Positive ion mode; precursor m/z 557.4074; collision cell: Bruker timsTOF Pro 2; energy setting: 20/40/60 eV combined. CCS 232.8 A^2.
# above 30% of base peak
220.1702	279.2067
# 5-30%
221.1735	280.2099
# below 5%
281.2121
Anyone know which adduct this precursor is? [2M+H]+. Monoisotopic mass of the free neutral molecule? 278.1994. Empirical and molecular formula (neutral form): C16H26N2O2. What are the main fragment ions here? 279.2067 C16H27N2O2+, 220.1702 C14H22NO+. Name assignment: 3-acetamido-N-propyladamantane-1-carboxamide. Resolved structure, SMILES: N(CCC)C(=O)C12CC3CC(CC(NC(C)=O)(C3)C1)C2.
